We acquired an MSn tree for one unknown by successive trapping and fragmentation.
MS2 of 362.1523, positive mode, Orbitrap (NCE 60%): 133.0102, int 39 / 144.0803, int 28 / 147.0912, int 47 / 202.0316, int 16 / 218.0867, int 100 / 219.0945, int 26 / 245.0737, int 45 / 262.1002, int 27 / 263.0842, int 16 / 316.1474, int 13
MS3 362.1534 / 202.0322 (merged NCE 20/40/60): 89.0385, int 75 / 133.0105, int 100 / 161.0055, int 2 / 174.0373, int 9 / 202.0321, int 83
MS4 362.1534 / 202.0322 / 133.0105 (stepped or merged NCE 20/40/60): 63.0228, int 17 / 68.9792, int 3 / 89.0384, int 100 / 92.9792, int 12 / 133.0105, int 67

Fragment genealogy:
C18H24N3O3S+, minus C7H16N2O2 gives C11H8NOS+
ADDUCT: [M+H]+
FORMULA: C18H23N3O3S
SMILES: CCCc1cc(-c2nc(CC(=O)NC(C(=O)O)C(C)C)cs2)ccn1
